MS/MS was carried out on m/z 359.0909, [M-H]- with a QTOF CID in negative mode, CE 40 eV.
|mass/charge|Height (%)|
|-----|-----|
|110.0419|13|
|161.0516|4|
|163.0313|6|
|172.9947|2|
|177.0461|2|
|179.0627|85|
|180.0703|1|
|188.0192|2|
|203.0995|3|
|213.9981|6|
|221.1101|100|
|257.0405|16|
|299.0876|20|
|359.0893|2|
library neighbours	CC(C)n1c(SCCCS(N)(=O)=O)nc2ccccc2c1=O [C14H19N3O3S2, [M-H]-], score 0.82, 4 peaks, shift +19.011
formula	C15H21FN2O3S2
groups	amide, aniline nitrogen, sulfonamide, thioether, benzene ring, aryl fluoride
name	N-{4-fluoro-2-[2-(propan-2-yl)thiomorpholine-4-carbonyl]phenyl}methanesulfonamide
smiles	CC(C)C1CN(C(=O)c2cc(F)ccc2NS(C)(=O)=O)CCS1
